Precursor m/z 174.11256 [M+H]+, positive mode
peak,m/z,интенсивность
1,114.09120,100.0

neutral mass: 173.1052
formula: C8H15NO3
neutral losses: C2H4O2 (acetic acid) to 114.09120
class: Lipids and lipid-like molecules > Fatty Acyls > Fatty acids and conjugates
groups: carboxylic acid, amide
smiles: C(C)(=O)NCCCCCC(=O)O
name: 6-Acetamidohexanoic acid
instrument: Orbitrap ID-X
collision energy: 15% (normalized)
